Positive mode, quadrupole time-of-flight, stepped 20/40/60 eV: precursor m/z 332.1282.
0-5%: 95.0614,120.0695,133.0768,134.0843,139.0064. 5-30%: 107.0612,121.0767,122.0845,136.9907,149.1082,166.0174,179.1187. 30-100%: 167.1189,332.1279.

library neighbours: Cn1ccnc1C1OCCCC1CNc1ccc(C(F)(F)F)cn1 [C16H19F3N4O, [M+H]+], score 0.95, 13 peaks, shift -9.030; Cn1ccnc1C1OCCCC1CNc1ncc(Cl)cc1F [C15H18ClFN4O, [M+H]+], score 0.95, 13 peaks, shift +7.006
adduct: [M+H]+
neutral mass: 331.1200
formula: C16H18ClN5O
fragments: 167.1189 C9H15N2O+, 166.0174 C7H5ClN3+, 149.1082 C9H13N2+
groups: nitrile, pyridine, imidazole, aryl chloride
smiles: c1(NCC2CCCOC2c2nccn2C)ccc(Cl)c(C#N)n1
